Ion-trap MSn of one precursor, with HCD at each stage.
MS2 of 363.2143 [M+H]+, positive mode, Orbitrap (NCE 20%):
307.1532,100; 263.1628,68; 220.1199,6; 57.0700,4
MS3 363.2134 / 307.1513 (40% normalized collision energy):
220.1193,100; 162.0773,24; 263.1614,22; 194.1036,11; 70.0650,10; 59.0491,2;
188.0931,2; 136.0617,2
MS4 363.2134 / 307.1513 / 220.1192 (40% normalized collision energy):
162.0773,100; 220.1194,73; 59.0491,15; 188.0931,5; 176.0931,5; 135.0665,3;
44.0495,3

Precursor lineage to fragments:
C17H27N6O3+, minus C4H8 gives C13H19N6O3+, minus C3H5NO2 gives C10H14N5O+
1. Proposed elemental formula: C17H26N6O3
2. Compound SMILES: COCCn1cnc2c(N3CCN(C(=O)OC(C)(C)C)CC3)ncnc21
